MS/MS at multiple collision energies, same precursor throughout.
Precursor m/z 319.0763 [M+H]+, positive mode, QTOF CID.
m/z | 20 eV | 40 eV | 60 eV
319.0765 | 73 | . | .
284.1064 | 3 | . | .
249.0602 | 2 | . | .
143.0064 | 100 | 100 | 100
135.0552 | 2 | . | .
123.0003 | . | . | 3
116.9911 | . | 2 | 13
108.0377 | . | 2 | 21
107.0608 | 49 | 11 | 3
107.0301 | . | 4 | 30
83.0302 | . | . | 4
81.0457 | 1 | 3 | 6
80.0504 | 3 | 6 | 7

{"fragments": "143.0064 C7H5ClF+; 108.0377 C7H5F+; 107.0608 C6H7N2+; 107.0301 C7H4F+", "formula": "C15H12ClFN4O", "smiles": "Fc1ccc(Cc2noc(C3(n4cccn4)CC3)n2)cc1Cl", "name": "3-[(3-chloro-4-fluorophenyl)methyl]-5-[1-(1H-pyrazol-1-yl)cyclopropyl]-1,2,4-oxadiazole"}
